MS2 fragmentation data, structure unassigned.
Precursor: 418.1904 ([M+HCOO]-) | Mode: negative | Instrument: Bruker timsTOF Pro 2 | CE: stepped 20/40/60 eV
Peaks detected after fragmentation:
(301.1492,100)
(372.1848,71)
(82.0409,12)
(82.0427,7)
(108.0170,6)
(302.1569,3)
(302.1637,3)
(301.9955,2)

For [M+HCOO]- the neutral molecule weighs 418.1904 - 44.9982 = 373.1922.
formula_candidates=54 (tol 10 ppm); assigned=C19H24FN5O2; error=+2.1 ppm; rdbe=10
Peak-by-peak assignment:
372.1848 C19H23FN5O2-, loss of formic acid from the adduct (CH2O2)
301.1492 C16H18FN4O-, loss of C4H7NO3
82.0409 C3H4N3-, loss of C17H21FN2O4
Substructures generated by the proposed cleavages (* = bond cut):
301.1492 *n1ccc(NC(=O)C2CCCN(Cc3cccc(F)c3)C2)n1
82.0409 *Nc1ccn(*)n1
Final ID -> NC(=O)CCn1ccc(NC(=O)C2CCCN(Cc3cccc(F)c3)C2)n1 | C19H24FN5O2
